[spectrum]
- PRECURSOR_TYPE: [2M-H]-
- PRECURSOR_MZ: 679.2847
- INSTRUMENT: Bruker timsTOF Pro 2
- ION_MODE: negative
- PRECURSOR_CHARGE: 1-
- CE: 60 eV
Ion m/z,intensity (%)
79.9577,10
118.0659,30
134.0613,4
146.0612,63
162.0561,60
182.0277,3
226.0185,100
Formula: C16H24N2O4S
Fragments: 226.0185 C9H8NO4S-; 182.0277 C8H8NO2S-; 162.0561 C9H8NO2-; 146.0612 C9H8NO-; 134.0613 C8H8NO-; 118.0659 C8H8N-; 79.9577 O3S-
Smiles: CN(C1CCCCC1)S(=O)(=O)Nc1cccc(CCC(=O)O)c1
Name: 3-(3-{[cyclohexyl(methyl)sulfamoyl]amino}phenyl)propanoic acid
